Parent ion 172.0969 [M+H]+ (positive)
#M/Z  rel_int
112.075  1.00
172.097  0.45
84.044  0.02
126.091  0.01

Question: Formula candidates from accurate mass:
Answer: C8H13NO3 (+0.5 ppm)
Question: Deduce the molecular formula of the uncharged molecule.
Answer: C8H13NO3
Question: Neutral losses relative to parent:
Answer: C2H4O2 (acetic acid) to 112.075
Question: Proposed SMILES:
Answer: CCN1C(=O)CCC1CC(=O)O
Question: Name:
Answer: 2-(1-ethyl-5-oxopyrrolidin-2-yl)acetic acid
Question: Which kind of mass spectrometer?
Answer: Orbitrap ID-X
Question: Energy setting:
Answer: NCE 20
